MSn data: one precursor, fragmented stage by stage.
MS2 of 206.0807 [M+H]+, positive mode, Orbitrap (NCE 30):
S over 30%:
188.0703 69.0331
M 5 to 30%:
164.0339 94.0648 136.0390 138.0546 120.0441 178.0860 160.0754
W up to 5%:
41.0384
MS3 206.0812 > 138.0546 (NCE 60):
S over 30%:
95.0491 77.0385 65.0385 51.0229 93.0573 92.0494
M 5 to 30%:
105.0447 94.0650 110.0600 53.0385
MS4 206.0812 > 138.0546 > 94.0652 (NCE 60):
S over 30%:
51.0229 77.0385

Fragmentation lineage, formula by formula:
C11H12NO3+ -(C4H4O)-> C7H8NO2+ -(CO2)-> C6H8N+
1. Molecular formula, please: C11H11NO3
2. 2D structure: O=C(O)c1cccc(NC(=O)C2CC2)c1
3. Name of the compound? 3-[(cyclopropylcarbonyl)amino]benzoic acid
